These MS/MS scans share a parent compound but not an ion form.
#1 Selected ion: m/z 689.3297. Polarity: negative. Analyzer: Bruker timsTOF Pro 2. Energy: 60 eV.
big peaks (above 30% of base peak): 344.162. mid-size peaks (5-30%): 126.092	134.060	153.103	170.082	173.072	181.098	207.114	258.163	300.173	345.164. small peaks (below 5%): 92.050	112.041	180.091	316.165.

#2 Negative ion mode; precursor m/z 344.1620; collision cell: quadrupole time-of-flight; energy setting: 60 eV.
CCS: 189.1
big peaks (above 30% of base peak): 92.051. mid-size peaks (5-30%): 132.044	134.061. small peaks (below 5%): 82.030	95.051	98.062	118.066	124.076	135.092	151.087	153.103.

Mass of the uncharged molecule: 345.1685 from 689.3297 as [2M-H]-; 345.1693 from 344.1620 as [M-H]-.
{"formula": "C18H23N3O4", "fragments": "from the [M-H]- precursor, 153.103 C8H13N2O-; 134.061 C8H8NO-; 132.044 C8H6NO-; 118.066 C8H8N-; 92.051 C6H6N-", "smiles": "O=C(O)CN1CCCCC(N2CCN(c3ccccc3)C(=O)C2)C1=O"}
